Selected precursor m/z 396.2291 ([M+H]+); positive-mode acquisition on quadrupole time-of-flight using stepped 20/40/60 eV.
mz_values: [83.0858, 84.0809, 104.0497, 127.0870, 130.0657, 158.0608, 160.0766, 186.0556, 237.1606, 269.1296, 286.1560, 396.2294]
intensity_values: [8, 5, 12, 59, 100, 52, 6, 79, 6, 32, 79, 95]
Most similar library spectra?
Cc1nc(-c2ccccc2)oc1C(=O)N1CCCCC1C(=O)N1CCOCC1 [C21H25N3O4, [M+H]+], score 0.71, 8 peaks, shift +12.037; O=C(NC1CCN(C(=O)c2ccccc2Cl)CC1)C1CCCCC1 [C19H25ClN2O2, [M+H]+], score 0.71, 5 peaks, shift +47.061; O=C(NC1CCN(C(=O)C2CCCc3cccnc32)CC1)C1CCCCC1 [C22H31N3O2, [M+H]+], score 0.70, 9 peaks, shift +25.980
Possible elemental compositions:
C20H30FN3O4 (-0.5 ppm), C23H29N3O3 (+2.4 ppm), C21H26FN7 (-3.9 ppm), C15H30FN5O6 (+9.6 ppm); 53 CHNOPSFCl formulas within 10 ppm
Write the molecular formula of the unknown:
C23H29N3O3
Which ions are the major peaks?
286.1560 C16H20N3O2+, 186.0556 C11H8NO2+, 158.0608 C10H8NO+, 130.0657 C9H8N+, 127.0870 C6H11N2O+
Characteristic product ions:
84.0809 = tetrahydropyridinium (piperidine type)
Can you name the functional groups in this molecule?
amide; benzene ring; piperidine
Give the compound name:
2-cyclopentyl-N-[1-(4-methyl-2-phenyl-1,3-oxazole-5-carbonyl)piperidin-4-yl]acetamide
SMILES:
Cc1nc(-c2ccccc2)oc1C(=O)N1CCC(NC(=O)CC2CCCC2)CC1
